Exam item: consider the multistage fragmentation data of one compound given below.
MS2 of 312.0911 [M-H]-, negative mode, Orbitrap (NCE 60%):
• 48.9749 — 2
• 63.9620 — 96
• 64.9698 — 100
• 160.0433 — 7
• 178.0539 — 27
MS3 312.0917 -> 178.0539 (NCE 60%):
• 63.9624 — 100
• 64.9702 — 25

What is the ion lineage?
C14H18NO5S- -(C8H6O2)-> C6H12NO3S-
FORMULA: C14H19NO5S
SMILES: c1cc(CS(=O)(=O)NCCC2CCCO2)ccc1C(=O)O
